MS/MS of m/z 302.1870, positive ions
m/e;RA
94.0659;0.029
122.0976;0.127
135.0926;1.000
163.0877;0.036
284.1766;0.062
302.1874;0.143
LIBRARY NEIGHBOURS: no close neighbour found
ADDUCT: [M+H]+
CANDIDATE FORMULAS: C17H23N3O2 (+2.3 ppm), C15H28NO3P (-3.2 ppm), C14H27N3O2S (-8.9 ppm); 15 CHNOPSFCl formulas within 10 ppm
FORMULA: C17H23N3O2
PRECURSOR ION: C17H24N3O2+
FRAGMENTS: 284.1766 C17H22N3O+, 163.0877 C9H11N2O+, 135.0926 C8H11N2+, 122.0976 C8H12N+
NEUTRAL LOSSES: H2O (water) to 284.1766
SMILES: Cn1cc2c(n1)CCCC2C(=O)N1CC2CC3CC2C1C3O
INSTRUMENT: Bruker timsTOF Pro 2
COLLISION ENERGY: 40 eV
